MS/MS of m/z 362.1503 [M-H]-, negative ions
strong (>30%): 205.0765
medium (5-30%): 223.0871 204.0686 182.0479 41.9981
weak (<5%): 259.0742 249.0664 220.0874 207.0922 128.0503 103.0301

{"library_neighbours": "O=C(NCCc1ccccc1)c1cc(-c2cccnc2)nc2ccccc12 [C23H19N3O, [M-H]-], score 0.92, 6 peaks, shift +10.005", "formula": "C21H21N3O3", "fragments": "223.0871 C14H11N2O-; 205.0765 C14H9N2-; 204.0686 C14H8N2-", "groups": "carboxylic acid, amide, benzene ring, pyridine", "smiles": "C(=O)(O)C(CC(C)C)NC(=O)c1cc(-c2ccccn2)nc2ccccc12", "instrument": "Orbitrap ID-X", "collision_energy": "NCE 60%"}
